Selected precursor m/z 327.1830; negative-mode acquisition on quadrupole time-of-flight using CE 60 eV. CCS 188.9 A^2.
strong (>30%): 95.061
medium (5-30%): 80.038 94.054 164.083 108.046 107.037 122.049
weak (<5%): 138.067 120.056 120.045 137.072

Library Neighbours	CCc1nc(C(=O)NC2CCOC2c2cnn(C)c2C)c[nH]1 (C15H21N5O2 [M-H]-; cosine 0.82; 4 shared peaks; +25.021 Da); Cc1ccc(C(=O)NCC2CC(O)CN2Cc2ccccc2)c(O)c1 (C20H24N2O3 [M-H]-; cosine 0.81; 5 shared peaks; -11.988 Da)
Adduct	[M-H]-
Formula	C18H24N4O2
Fragments	164.083 C8H10N3O-; 138.067 C6H8N3O-; 122.049 C6H6N2O-; 108.046 C6H6NO-; 95.061 C5H7N2-; 94.054 C5H6N2-; 80.038 C4H4N2-
Name	1-(2-ethoxyphenyl)-4-(2-ethyl-1H-imidazole-4-carbonyl)piperazine
Smiles	CCOc1ccccc1N1CCN(C(=O)c2c[nH]c(CC)n2)CC1
